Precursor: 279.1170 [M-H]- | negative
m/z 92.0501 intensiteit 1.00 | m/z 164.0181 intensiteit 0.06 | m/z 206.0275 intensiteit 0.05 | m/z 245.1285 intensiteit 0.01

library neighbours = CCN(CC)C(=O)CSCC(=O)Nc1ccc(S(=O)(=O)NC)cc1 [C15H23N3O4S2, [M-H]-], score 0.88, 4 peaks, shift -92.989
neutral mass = 280.1245
candidate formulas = C14H20N2O2S (-1.0 ppm), C9H21ClN6S (+2.1 ppm), C7H17FN8OS (+4.5 ppm), C19H17FO (-7.4 ppm), C11H22Cl2N4 (+7.6 ppm); 24 CHNOPSFCl formulas within 10 ppm
formula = C14H20N2O2S
fragments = 206.0275 C10H8NO2S-, 164.0181 C8H6NOS-, 92.0501 C6H6N-
smiles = CCN(CC)C(=O)CSCC(=O)Nc1ccccc1
name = N,N-diethyl-2-{[(phenylcarbamoyl)methyl]sulfanyl}acetamide
instrument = Bruker timsTOF Pro 2
collision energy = 20/40/60 eV combined
ccs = 165.7
